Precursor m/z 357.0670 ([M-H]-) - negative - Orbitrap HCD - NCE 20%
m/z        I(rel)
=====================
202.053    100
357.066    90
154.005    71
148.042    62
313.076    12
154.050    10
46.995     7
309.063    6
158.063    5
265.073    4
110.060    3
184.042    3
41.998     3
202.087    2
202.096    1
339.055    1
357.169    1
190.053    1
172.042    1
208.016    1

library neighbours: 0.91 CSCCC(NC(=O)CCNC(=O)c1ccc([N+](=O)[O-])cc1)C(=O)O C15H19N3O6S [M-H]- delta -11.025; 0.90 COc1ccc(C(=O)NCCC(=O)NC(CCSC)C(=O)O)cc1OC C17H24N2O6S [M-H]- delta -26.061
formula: C15H19ClN2O4S
fragments: 313.076 C14H18ClN2O2S-, 154.050 C7H8NO3-, 148.042 C5H10NO2S-
rdbe: 7
smiles: CSCCC(NC(=O)CCNC(=O)c1ccc(Cl)cc1)C(=O)O
